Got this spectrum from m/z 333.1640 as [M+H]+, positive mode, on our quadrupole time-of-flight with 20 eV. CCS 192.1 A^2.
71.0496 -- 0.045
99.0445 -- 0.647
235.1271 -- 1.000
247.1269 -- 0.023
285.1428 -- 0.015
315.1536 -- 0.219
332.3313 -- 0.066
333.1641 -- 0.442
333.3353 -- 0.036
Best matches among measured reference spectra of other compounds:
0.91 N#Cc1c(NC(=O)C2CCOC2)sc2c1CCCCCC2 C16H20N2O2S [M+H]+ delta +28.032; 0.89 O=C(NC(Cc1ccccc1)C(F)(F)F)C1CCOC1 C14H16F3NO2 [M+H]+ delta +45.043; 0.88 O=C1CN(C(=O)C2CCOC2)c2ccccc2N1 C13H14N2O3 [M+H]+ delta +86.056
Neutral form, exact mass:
332.1558
Determine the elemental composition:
C18H24N2O2S
Annotated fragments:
315.1536 C18H23N2OS+, 235.1271 C13H19N2S+, 99.0445 C5H7O2+, 71.0496 C4H7O+
Structure, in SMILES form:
CC(C)(C)C1CCc2c(sc(NC(=O)C3CCOC3)c2C#N)C1
